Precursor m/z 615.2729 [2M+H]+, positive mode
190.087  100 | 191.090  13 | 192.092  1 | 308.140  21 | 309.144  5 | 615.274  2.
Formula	C18H17N3O2
Smiles	CC(Nc1cccc(C#N)c1)c1cccc(N2CCOC2=O)c1
Instrument	Bruker timsTOF Pro 2
Collision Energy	20 eV
Ccs	240.9
